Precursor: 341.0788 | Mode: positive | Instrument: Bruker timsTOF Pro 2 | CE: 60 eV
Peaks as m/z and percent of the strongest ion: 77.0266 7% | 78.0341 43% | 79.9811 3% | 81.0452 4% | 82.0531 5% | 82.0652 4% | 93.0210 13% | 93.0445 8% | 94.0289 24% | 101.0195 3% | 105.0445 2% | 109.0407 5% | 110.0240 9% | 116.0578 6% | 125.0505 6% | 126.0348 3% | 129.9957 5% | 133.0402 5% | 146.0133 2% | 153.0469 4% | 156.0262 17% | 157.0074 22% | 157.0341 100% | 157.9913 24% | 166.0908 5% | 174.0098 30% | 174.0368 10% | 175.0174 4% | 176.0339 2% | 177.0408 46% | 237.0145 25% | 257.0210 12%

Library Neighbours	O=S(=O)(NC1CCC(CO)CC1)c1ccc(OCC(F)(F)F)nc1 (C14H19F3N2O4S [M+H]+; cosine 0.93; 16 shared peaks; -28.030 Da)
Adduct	[M+H]+
Formula	C12H15F3N2O4S
Fragments	257.0210 C7H8F3N2O3S+, 237.0145 C7H7F2N2O3S+, 175.0174 C5H7N2O3S+, 174.0098 C5H6N2O3S+, 129.9957 C4H4NO2S+, 94.0289 C5H4NO+, 93.0210 C5H3NO+, 78.0341 C5H4N+
Groups	alcohol; sulfonamide; pyridine; trifluoromethyl
Smiles	O=S(=O)(NC1(CO)CCC1)c1ccc(OCC(F)(F)F)nc1
